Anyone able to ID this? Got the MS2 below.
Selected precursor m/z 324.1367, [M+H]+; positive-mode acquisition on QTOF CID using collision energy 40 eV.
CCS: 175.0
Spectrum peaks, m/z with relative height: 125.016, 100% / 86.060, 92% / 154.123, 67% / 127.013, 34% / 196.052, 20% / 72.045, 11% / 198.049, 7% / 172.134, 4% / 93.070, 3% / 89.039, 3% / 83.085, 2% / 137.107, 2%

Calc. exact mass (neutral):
323.1288
Precursor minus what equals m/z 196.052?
C7H12O2
Deduce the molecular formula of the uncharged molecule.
C17H22ClNO3
Please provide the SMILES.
C1(O)CCCC1C1COCCN1C(=O)Cc1cccc(Cl)c1
